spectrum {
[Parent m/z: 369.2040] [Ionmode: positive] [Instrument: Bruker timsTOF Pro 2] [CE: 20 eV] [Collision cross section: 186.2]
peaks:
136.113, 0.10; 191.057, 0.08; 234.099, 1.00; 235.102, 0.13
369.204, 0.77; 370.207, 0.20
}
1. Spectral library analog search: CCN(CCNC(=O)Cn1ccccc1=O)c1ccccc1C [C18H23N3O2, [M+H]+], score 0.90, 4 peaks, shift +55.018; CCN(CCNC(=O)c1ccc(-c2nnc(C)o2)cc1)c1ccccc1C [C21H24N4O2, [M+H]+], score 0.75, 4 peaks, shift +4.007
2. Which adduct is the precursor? [M+H]+
3. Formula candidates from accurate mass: C19H24N6O2 (+1.8 ppm), C13H26F2N6O4 (-4.4 ppm), C11H29ClN10S (-5.1 ppm), C17H34Cl2N2O2 (-8.2 ppm); 53 CHNOPSFCl formulas within 10 ppm
4. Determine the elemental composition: C19H24N6O2
5. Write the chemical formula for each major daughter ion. 234.099 C10H12N5O2+; 191.057 C8H7N4O2+; 136.113 C9H14N+
6. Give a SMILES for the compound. CCN(CCNC(=O)Cn1cnc2c(cnn2C)c1=O)c1ccccc1C
